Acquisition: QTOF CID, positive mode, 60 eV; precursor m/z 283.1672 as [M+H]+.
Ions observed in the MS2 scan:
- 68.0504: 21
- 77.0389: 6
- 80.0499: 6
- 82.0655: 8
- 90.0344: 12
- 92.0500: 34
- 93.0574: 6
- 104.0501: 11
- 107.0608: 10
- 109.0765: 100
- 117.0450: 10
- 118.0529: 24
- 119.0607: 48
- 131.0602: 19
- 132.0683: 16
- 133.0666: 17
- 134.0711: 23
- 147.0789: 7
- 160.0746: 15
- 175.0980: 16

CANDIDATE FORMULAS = C15H18N6 (+2.2 ppm), C14H23ClN4 (-4.3 ppm), C10H24FN4O2P (-7.7 ppm); 18 CHNOPSFCl formulas within 10 ppm
FORMULA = C15H18N6
RDBE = 10
GROUPS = aniline nitrogen; benzene ring; pyrazole
SMILES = c1(CNc2cccc(-c3ncn(C)n3)c2)c(C)n[nH]c1C
